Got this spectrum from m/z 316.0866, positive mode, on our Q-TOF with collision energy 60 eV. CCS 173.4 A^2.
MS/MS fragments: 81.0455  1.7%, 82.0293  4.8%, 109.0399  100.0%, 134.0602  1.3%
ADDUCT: [M+H]+
CANDIDATE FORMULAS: C12H7F2N9 (+0.2 ppm), C14H13N5O2S (+1.0 ppm), C9H16F3N5S2 (-1.9 ppm), C9H17NO11 (-2.7 ppm), C11H12ClF2N7 (-5.6 ppm); 56 CHNOPSFCl formulas within 10 ppm
FORMULA: C14H13N5O2S
PRECURSOR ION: C14H14N5O2S+
FRAGMENTS: 109.0399 C5H5N2O+
RDBE: 11
GROUPS: amide; methoxy; benzene ring; pyrazole
SMILES: COc1ccc(-c2nsc(NC(=O)c3cnn(C)c3)n2)cc1
NAME: N-[3-(4-methoxyphenyl)-1,2,4-thiadiazol-5-yl]-1-methyl-1H-pyrazole-4-carboxamide
